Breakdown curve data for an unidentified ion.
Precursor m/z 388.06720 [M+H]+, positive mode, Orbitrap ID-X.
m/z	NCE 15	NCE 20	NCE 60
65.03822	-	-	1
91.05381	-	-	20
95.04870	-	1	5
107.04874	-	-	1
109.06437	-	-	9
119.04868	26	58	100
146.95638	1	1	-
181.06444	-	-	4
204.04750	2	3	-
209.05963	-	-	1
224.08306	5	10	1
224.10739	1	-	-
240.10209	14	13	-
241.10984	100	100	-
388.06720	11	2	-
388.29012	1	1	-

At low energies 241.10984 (C15H15NO2+) dominates the spectrum; 119.04868 (C8H7O+) does so at high energies.
Q: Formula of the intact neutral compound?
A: C19H17NO4S2
Q: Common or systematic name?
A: N-(4-methoxyphenyl)-N-(2-methylbenzoyl)-2-thiophenesulfonamide
Q: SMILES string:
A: COc1ccc(N(C(=O)c2ccccc2C)S(=O)(=O)c2cccs2)cc1
